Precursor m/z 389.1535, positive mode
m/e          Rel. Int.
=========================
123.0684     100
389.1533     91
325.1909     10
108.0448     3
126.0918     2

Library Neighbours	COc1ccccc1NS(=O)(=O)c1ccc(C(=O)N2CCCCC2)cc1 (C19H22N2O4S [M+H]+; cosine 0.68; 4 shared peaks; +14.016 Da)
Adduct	[M+H]+
Neutral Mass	388.1457
Candidate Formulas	C20H24N2O4S (+1.4 ppm), C21H25FN2S2 (+4.9 ppm), C10H26Cl2N10S (+5.8 ppm), C13H24F3N4O4P (-6.4 ppm), C9H21F5N6O5 (-8.1 ppm); 126 CHNOPSFCl formulas within 10 ppm
Formula	C20H24N2O4S
Fragments	123.0684 C7H9NO+
Smiles	COc1ccccc1NS(=O)(=O)c1ccc(C(=O)N2CCCCCC2)cc1
Instrument	Bruker timsTOF Pro 2
Collision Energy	20 eV
Ccs	196.0
